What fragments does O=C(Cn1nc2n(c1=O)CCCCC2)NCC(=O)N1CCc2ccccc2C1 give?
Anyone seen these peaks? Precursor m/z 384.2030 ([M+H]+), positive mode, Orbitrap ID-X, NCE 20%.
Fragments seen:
BIG PEAKS (>30%) | 134.096 [C9H12N+] 251.114 [C11H15N4O3+]
MID-SIZE PEAKS (5-30%) | 166.098 [C8H12N3O+] 194.092 [C9H12N3O2+] 223.119 [C10H15N4O2+]
SMALL PEAKS (<5%) | 384.203 [C20H26N5O3+]
